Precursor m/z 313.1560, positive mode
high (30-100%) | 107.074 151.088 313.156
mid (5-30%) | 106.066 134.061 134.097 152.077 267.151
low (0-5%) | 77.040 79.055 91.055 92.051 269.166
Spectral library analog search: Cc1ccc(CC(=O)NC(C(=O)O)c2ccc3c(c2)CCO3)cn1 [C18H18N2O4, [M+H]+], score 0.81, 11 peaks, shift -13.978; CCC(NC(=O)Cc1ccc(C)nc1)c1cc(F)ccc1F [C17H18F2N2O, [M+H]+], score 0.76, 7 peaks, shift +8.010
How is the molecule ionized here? [M+H]+
Uncharged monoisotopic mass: 312.1474
Formulas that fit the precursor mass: C13H23F3N2OS (+1.3 ppm), C18H20N2O3 (+4.3 ppm), C15H24N2O3S (-6.5 ppm), C23H20O (-8.6 ppm); 37 CHNOPSFCl formulas within 10 ppm
Proposed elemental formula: C18H20N2O3
Connectivity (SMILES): CCC(NC(=O)Cc1ccc(C)nc1)(C(=O)O)c1ccccc1
Name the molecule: 2-[2-(6-methylpyridin-3-yl)acetamido]-2-phenylbutanoic acid
Instrument: Bruker timsTOF Pro 2
Which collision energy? stepped 20/40/60 eV
CCS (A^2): 179.9
